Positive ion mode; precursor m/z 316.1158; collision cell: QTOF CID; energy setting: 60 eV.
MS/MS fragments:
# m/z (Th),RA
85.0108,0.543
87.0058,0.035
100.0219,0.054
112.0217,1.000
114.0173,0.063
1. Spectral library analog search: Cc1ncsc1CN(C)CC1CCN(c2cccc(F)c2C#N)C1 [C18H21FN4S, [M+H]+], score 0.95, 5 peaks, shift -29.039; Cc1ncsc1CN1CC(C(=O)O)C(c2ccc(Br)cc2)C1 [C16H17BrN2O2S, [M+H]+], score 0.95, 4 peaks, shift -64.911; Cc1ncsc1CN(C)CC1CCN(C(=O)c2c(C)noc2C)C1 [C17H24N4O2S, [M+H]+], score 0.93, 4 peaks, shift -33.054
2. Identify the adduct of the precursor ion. [M+H]+
3. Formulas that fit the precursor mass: C13H21N3O2S2 (+3.2 ppm), C12H23ClFNO3S (+4.5 ppm), C12H20F3NO3S (-9.8 ppm); 48 CHNOPSFCl formulas within 10 ppm
4. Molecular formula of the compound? C13H21N3O2S2
5. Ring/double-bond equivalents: 5
6. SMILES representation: C1(NCc2scnc2C)CCN(S(=O)(=O)C2CC2)CC1
